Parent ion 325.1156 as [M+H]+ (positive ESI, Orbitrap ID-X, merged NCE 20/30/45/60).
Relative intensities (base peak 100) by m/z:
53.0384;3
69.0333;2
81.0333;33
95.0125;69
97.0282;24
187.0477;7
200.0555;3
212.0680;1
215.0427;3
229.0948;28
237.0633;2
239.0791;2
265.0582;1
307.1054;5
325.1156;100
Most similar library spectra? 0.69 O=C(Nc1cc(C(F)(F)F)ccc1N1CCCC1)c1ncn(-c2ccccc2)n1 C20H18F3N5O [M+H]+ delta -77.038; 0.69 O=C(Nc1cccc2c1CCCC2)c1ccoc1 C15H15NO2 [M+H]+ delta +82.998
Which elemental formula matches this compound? C16H15F3N2O2
Functional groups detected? amide; aniline nitrogen; benzene ring; pyrrolidine; furan; trifluoromethyl
Structure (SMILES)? O=C(Nc1cc(C(F)(F)F)ccc1N1CCCC1)c1ccco1
